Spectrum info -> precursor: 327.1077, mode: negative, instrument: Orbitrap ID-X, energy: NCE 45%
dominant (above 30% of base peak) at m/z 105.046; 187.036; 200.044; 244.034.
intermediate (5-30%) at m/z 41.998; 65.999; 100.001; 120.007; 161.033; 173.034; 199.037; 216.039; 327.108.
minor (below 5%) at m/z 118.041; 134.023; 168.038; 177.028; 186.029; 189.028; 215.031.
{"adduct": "[M-H]-", "formula": "C14H15F3N4O2", "fragments": "186.029 C7H3F3N3-; 177.028 C6H4F3N2O-; 173.034 C7H4F3N2-; 161.033 C6H4F3N2-; 118.041 C6H4N3-; 105.046 C6H5N2-; 65.999 C3NO-; 41.998 CNO-", "smiles": "CC(C)(C)c1cc(NC(=O)c2cc(C(F)(F)F)nc(C)n2)on1"}
